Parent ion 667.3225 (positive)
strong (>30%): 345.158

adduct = [2M+Na]+
formula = C20H22N2O2
precursor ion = C40H44N4NaO4+
instrument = Bruker timsTOF Pro 2
collision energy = 20/40/60 eV combined
ccs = 257.7
